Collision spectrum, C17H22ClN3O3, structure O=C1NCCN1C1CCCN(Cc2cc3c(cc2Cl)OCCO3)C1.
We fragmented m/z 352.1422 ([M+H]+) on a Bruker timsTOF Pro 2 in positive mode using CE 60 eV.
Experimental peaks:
30-100% | 91.054 157.006 183.022
5-30% | 75.023 111.000 127.031 138.995 155.026 165.011
0-5% | 74.015 102.046
CCS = 181.3
